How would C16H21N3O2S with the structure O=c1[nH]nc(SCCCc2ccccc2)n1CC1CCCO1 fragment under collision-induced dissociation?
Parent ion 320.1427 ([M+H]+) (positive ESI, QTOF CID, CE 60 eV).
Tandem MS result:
# m/z	intensidad
65.0394	27
91.0545	1000
105.0702	54
115.0549	48
117.0706	31
118.0072	112
123.0260	59
CCS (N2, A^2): 172.5
